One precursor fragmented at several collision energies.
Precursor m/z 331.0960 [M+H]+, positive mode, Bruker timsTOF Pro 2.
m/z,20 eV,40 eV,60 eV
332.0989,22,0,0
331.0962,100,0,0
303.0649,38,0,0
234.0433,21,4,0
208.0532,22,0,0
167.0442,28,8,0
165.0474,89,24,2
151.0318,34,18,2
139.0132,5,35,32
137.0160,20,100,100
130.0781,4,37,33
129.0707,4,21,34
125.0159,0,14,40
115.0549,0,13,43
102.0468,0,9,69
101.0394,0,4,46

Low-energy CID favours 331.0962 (C16H16ClN4O2+), whereas high-energy CID favours 137.0160 (C8H6Cl+).
Q: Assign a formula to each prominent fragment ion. 303.0649 C14H12ClN4O2+, 165.0474 C10H10Cl+, 151.0318 C9H8Cl+, 137.0160 C8H6Cl+, 130.0781 C10H10+, 129.0707 C10H9+, 125.0159 C7H6Cl+, 115.0549 C9H7+. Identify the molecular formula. C16H15ClN4O2. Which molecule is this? 5-[1-(4-chlorophenyl)cyclobutyl]-3-[(5-methyl-1,2,4-oxadiazol-3-yl)methyl]-1,2,4-oxadiazole. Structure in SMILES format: Cc1nc(Cc2noc(C3(c4ccc(Cl)cc4)CCC3)n2)no1.
